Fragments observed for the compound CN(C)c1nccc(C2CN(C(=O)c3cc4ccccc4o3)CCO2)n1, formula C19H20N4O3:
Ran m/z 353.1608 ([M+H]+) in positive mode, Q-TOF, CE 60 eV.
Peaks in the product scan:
188.0712	3	C11H10NO2+
166.0983	7	C8H12N3O+
164.0826	3	C8H10N3O+
148.0877	3	C8H10N3+
145.0289	100	C9H5O2+
144.0453	10	C9H6NO+
138.1029	2	C7H12N3+
124.0879	6	C6H10N3+
122.0720	5	C6H8N3+
97.0767	3
89.0390	45	C7H5+
